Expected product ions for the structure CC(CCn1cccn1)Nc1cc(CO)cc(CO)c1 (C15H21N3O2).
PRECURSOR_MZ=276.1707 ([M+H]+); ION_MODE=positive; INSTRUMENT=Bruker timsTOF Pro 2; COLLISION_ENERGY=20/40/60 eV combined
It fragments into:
69.045,14 = C3H5N2+; 81.045,30 = C4H5N2+; 91.054,4 = C7H7+; 123.092,100 = C7H11N2+; 130.066,5 = C9H8N+; 144.081,6 = C10H10N+; 157.085,5; 166.087,7 = C9H12NO2+; 187.087,5; 190.123,6 = C12H16NO+; 216.114,36; 258.161,27 = C15H20N3O+; 276.170,4 = C15H22N3O2+
CCS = 167.8
